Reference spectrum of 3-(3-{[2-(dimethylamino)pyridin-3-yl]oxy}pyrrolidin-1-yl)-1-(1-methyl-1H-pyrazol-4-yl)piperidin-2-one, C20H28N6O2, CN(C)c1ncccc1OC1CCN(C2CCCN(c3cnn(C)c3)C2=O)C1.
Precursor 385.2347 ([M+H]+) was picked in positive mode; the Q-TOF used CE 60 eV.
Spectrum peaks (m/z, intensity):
big peaks: [150.103]
mid-size peaks: [80.050, 108.056, 110.072, 122.097, 124.064, 139.087, 148.088, 178.098]
small peaks: [96.045, 152.119, 179.106]
